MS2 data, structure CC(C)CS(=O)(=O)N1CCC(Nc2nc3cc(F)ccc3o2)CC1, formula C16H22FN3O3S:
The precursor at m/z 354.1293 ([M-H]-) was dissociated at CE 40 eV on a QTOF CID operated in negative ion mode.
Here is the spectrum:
mass/charge,Rel. Int.
121.0326,2
150.0233,100
177.0466,7
234.1053,92
Collision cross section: 187.7
